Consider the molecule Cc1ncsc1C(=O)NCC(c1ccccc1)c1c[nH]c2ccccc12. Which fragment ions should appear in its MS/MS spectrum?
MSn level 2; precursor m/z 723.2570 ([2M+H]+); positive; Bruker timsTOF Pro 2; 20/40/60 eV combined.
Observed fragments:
[126.001 38 C5H4NOS+; 190.122 4; 220.116 4; 245.075 9 C13H13N2OS+; 362.133 100 C21H20N3OS+]
Ion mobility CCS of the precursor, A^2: 271.8
